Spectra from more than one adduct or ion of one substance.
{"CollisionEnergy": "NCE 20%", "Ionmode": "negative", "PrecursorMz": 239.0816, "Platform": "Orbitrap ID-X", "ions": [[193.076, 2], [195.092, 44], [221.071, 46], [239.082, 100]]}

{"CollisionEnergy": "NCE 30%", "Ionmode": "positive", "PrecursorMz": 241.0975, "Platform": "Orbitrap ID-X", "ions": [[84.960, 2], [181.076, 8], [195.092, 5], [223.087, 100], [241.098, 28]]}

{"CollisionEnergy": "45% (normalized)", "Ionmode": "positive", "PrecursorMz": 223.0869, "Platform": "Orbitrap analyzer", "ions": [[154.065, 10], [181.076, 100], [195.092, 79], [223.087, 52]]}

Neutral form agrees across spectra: 240.0889 from 239.0816 as [M-H]-; 240.0902 from 241.0975 as [M+H]+; 240.0902 from 223.0869 as [M+H-H2O]+.
Q: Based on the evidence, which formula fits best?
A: C14H12N2O2
Q: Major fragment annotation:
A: from the [M+H]+ precursor, 223.087 C14H11N2O+, 195.092 C13H11N2+, 181.076 C12H9N2+
Q: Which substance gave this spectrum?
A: 3-(9H-pyrido(3,4-b)indol-1-yl)propanoic acid
Q: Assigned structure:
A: O=C(O)CCc1nccc2c1[nH]c1ccccc12
